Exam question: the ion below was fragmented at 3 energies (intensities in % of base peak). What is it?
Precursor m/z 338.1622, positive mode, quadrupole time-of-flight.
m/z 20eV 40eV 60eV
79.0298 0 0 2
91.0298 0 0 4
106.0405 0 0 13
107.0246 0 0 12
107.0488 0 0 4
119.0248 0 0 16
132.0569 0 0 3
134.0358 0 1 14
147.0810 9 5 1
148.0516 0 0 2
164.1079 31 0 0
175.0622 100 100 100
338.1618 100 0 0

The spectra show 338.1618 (C18H20N5O2+) as the strongest signal at low energy, with 175.0622 (C8H7N4O+) taking its place at high energy.
1. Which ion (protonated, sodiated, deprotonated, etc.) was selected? [M+H]+
2. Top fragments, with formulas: 175.0622 C8H7N4O+, 164.1079 C10H14NO+
3. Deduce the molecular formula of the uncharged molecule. C18H19N5O2
4. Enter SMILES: Cc1nc2ccc(NC(=O)N3CCCC3c3ccc(O)cc3)cn2n1
